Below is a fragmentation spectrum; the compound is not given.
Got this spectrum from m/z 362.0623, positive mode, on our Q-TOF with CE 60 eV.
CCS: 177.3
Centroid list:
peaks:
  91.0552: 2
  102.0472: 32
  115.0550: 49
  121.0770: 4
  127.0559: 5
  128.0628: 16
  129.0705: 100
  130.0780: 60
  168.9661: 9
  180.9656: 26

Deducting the [M+H]+ adduct from the precursor gives 362.0623 - 1.0073 = 361.0550 Da.
The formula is C15H16BrN5O (+3.3 ppm, RDBE 10).
MS2 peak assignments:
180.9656 C8H6Br+, loss of C7H11N5O
168.9661 C7H6Br+, loss of C8H11N5O
130.0780 C10H10+, loss of C5H7BrN5O
129.0705 C10H9+, loss of C5H8BrN5O
128.0628 C10H8+, loss of C5H9BrN5O
Substructures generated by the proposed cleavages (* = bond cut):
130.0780 *c1cccc(C2(*)CCC2)c1
129.0705 *c1cccc(C2(*)CCC2)c1
128.0628 *c1cccc(C2(*)CCC2)c1
Everything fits 1-(3-bromophenyl)-N-[1-(1H-1,2,3,4-tetrazol-5-yl)cyclopropyl]cyclobutane-1-carboxamide, C15H16BrN5O, SMILES O=C(NC1(c2nnn[nH]2)CC1)C1(c2cccc(Br)c2)CCC1.
